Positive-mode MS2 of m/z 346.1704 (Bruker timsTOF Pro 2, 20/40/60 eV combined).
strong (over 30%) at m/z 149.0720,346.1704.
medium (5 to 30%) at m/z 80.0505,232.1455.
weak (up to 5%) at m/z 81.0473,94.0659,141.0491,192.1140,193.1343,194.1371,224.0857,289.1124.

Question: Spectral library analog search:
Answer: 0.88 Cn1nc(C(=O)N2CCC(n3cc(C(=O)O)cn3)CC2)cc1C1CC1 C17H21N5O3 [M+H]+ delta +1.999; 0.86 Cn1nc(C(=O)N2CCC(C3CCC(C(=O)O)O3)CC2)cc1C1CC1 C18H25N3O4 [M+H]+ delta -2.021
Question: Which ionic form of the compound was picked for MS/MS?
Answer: [M+H]+
Question: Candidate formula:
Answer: C17H23N5OS
Question: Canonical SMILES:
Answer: Cc1csc(N2CCN(C(=O)c3cc(C4CC4)nn3C)CC2C)n1
